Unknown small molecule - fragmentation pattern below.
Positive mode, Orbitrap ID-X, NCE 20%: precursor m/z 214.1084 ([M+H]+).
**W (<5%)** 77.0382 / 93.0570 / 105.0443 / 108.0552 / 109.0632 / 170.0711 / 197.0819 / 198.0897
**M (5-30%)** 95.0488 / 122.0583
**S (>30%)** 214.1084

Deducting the [M+H]+ adduct from the precursor gives 214.1084 - 1.0073 = 213.1011 Da.
Candidates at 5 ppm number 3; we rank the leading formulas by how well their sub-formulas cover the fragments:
C11H11N5 -1.5 ppm, 85%
C10H15NO4 +4.8 ppm, 24%
C7H16FNO5 -0.6 ppm, 15%
The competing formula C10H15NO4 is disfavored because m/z 122.0583, explained by C11H11N5 as C5H6N4+, is not a subformula ion of it.
Formula C11H11N5 matches the most product ion signal (-1.5 ppm, 9 rings plus double bonds).
With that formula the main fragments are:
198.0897 C11H10N4+, loss of H2N
197.0819 C11H9N4+, loss of ammonia (H3N)
122.0583 C5H6N4+, loss of C6H6N
Compound: phenazopyridine. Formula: C11H11N5. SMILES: Nc1ccc(N=Nc2ccccc2)c(N)n1.
